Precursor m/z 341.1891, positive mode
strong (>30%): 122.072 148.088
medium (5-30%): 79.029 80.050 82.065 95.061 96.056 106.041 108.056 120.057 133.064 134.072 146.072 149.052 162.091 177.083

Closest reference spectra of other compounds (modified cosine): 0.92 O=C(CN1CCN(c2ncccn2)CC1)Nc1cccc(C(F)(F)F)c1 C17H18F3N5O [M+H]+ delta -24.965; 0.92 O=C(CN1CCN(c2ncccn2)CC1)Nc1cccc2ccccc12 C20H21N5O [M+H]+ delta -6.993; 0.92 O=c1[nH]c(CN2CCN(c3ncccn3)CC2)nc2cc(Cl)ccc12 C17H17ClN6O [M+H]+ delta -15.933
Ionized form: [M+H]+
Molecule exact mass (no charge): 340.1812
Formulas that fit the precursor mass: C18H21FN6 (+1.9 ppm), C17H25F5O (-2.2 ppm), C9H25ClN10O2 (-9.5 ppm); 41 CHNOPSFCl formulas within 10 ppm
Predicted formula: C18H21FN6
Neutral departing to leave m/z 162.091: C10H12FN2
Which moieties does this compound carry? tertiary amine, benzene ring, piperazine, imidazole, pyrimidine, aryl fluoride
Structure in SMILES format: CCn1c(CN2CCN(c3ncccn3)CC2)nc2cc(F)ccc21
Instrument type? Bruker timsTOF Pro 2
Collision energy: 60 eV
Collision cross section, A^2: 185.6
